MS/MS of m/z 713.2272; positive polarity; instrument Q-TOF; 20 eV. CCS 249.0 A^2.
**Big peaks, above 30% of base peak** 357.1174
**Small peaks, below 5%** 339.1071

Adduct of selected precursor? [2M+H]+. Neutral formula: C15H15F3N4O3. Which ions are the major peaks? 357.1174 C15H16F3N4O3+.
